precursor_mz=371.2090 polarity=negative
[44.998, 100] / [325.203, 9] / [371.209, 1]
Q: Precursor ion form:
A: [M+HCOO]-
Q: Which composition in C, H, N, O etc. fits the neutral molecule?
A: C19H26N4O
Q: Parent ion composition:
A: C20H27N4O3-
Q: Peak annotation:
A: 325.203 C19H25N4O-
Q: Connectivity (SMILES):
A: CCc1cccc(CC(=O)NCC2CNCC2c2cncn2C)c1
Q: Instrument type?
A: Orbitrap ID-X
Q: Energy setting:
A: 15% (normalized)
